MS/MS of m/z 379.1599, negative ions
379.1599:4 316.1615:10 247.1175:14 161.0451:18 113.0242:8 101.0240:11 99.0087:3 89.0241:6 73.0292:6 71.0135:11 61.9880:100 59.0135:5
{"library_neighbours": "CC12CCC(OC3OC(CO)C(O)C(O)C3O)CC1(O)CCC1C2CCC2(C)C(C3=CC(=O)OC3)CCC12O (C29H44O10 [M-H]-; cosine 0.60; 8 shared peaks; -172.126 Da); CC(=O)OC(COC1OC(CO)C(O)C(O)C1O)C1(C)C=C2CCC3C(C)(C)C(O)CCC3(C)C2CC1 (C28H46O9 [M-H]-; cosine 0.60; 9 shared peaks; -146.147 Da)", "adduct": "[M-H]-", "formula": "C16H28O10", "neutral_losses": "C5H8O4 (an anhydropentose) to 247.1175", "diagnostic_ions": "113.0242 = hexuronic-acid or hexose ring fragment, 59.0135 = acetate or sugar cross-ring ion", "class": "Organic oxygen compounds > Organooxygen compounds > Carbohydrates and carbohydrate conjugates", "np_class": "Terpenoids / Monoterpenoids / Acyclic monoterpenoids", "smiles": "C=CC(C)(C)OC1OC(COC2OCC(O)(CO)C2O)C(O)C(O)C1O", "reported_from": "Glehnia littoralis", "instrument": "Orbitrap ID-X", "collision_energy": "NCE 30%"}
